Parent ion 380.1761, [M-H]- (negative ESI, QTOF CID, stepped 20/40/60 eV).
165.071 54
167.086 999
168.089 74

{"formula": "C25H23N3O", "precursor_ion": "C25H22N3O-", "fragments": "167.086 C13H11-, 165.071 C13H9-", "smiles": "O=C(NCc1ccc(Cn2cccn2)cc1)C(c1ccccc1)c1ccccc1"}
